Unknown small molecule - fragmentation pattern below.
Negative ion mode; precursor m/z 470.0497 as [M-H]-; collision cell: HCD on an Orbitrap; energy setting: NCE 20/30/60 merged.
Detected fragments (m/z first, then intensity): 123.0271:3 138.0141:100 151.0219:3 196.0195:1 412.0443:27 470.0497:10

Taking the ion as [M-H]-, the neutral mass is 470.0497 + 1.0073 = 471.0570 Da.
Of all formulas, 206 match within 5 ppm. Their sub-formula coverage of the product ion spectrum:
C14H14F5N7O2S2 -0.2 ppm, 100%
C12H17F4N3O10S -0.2 ppm, 100%
C22H13N7O2S2 -0.5 ppm, 100%
C29H13NO4S +1.0 ppm, 100%
C21H17F4NO3S2 -3.4 ppm, 99%
NOTE: C21H17F4NO3S2 and C22H13N7O2S2 tie on coverage -> reporting C21H17F4NO3S2 (-3.4 ppm, RDBE 12)
Fragment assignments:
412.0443 C19H14F4NOS2-, loss of C2H2O2
138.0141 C7H6OS-, loss of C14H10F4NO2S
123.0271 C7H7S-, loss of C14H9F4NO3S
It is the C21H17F4NO3S2 compound drawn as Cc1cc(SCc2sc(-c3ccc(C(F)(F)F)c(F)c3)nc2C)ccc1OCC(=O)O.
State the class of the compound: Benzene and substituted derivatives / Phenoxyacetic acid derivatives
